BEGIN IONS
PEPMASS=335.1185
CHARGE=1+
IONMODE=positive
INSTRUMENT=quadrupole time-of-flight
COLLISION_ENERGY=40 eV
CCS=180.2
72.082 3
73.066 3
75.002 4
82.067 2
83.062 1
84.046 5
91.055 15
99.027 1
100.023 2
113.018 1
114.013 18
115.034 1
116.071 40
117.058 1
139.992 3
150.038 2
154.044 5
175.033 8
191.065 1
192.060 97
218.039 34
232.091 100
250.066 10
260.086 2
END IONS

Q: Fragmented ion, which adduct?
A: [M+H]+
Q: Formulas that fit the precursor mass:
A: C15H24ClO4P (+3.4 ppm), C15H18N4O3S (+3.8 ppm), C13H20F2N4S2 (+4.4 ppm); 77 CHNOPSFCl formulas within 10 ppm
Q: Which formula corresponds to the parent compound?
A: C15H18N4O3S
Q: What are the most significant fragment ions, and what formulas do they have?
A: 232.091 C12H14N3S+; 192.060 C9H10N3S+; 116.071 C5H10NO2+
Q: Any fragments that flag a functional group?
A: 91.055 = benzyl/tropylium
Q: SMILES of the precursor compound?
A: COC(=O)NC(C)(C)C(=O)Nc1nnc(Cc2ccccc2)s1
Q: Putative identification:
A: methyl N-{1-[(5-benzyl-1,3,4-thiadiazol-2-yl)carbamoyl]-1-methylethyl}carbamate
